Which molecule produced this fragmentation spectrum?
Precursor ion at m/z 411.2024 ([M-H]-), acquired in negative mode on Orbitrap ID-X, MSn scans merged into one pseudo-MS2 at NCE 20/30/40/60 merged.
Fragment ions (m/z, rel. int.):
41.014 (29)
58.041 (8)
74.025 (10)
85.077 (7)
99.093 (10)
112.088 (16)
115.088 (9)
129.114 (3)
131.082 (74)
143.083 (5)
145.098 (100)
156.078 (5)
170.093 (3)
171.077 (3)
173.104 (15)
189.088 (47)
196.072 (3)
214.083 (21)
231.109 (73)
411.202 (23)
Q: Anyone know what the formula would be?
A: C22H28N4O4
Q: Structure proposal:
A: NC(N)=NCCCC(NC(=O)COCC(c1ccccc1)c1ccccc1)C(=O)O
